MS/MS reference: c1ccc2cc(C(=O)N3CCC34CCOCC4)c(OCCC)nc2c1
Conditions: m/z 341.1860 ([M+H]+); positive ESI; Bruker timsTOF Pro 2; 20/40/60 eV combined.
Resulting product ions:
(116.050,0.25)
(128.051,0.14)
(144.046,0.03)
(172.041,1.00)
(174.056,0.24)
(186.093,0.03)
(189.067,0.12)
(190.056,0.04)
(201.067,0.22)
(214.088,0.77)
(243.114,0.08)
(341.187,0.07)
CCS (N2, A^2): 184.0
